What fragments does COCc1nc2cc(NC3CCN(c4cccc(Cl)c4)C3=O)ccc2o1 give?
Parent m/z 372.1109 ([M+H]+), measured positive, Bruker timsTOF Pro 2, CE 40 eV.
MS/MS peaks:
strong (>30%): 340.0857 [C18H15ClN3O2+] 312.0904 [C17H15ClN3O+] 186.0793 185.0719 175.0880 173.0720 166.0434 [C9H9ClN+] 159.0563 154.0424 [C8H9ClN+] 140.0269 [C7H7ClN+]
medium (5-30%): 192.0216 [C10H7ClNO+] 184.0640 172.0644 157.0770 153.0345 146.0610 [C9H8NO+] 138.0113 [C7H5ClN+] 132.0457 [C8H6NO+] 118.0661 [C8H8N+]
